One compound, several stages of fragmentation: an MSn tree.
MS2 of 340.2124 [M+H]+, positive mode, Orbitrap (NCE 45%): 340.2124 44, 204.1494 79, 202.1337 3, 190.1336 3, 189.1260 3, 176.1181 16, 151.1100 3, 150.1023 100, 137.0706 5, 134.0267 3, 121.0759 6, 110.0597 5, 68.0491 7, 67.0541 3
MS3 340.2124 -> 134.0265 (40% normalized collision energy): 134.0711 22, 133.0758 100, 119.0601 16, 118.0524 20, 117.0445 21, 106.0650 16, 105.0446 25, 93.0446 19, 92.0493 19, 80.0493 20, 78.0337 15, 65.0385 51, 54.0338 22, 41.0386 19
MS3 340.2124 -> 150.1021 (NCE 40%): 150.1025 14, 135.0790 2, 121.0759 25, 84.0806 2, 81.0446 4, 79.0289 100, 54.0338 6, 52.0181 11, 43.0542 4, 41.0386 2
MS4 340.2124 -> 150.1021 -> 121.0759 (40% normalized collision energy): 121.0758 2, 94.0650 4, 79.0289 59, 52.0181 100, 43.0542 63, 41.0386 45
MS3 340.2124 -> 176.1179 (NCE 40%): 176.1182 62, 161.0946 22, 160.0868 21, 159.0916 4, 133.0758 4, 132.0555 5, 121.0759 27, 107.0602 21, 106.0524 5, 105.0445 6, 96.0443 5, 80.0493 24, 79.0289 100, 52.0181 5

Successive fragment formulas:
C19H26N5O+ -(C11H14N2O)-> C8H12N3+ -(CH3N)-> C7H9N2+
C19H26N5O+ -(C9H12N2O)-> C10H14N3+
- Formula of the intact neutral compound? C19H25N5O
- Inferred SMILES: CC(C)c1nccc(N2CCC(COc3ccc(C4CC4)nn3)C2)n1
